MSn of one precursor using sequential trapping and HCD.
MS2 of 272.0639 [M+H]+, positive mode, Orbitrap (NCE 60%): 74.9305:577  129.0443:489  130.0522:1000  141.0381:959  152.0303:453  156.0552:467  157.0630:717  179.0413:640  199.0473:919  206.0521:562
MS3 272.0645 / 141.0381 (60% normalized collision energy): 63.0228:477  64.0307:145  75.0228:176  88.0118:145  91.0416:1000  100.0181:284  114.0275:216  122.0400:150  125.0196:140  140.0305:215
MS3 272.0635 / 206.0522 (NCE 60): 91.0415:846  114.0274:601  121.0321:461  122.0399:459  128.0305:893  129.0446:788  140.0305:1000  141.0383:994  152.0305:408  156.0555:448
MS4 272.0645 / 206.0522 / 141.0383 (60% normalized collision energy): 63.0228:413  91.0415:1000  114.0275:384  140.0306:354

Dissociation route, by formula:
C11H9F3N3O2+, minus CH3FO2 gives C10H6F2N3+
Question: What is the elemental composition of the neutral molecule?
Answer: C11H8F3N3O2
Question: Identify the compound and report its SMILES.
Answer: O=C(O)c1cc2nc(C3CC3)cc(C(F)(F)F)n2n1
